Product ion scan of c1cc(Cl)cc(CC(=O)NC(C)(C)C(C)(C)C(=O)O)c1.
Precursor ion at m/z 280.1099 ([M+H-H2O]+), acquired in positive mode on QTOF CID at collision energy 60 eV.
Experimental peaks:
big peaks [>30%]	125.016 [C7H6Cl+]
mid-size peaks [5-30%]	99.000,90.046 [C7H6+],89.039 [C7H5+]
small peaks [<5%]	100.113 [C6H14N+],83.087 [C6H11+],70.066 [C4H8N+],61.007
Collision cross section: 161.2
